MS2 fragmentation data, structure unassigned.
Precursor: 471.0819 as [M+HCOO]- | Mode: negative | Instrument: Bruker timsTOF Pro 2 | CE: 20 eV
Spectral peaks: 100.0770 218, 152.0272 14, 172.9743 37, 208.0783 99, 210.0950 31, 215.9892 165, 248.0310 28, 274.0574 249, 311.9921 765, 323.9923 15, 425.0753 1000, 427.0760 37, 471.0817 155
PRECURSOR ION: C20H24ClN2O5S2-
FRAGMENTS: 425.0753 C19H22ClN2O3S2-, 311.9921 C13H11ClNO2S2-, 274.0574 C11H16NO3S2-, 215.9892 C8H7ClNO2S-, 100.0770 C5H10NO-
NEUTRAL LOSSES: CH2O2 (formic acid from the adduct) to 425.0753
FORMULA: C19H23ClN2O3S2
SMILES: CC(C)(C)C(=O)NCCc1ccc(S(=O)(=O)N2CCc3c(Cl)cccc32)s1
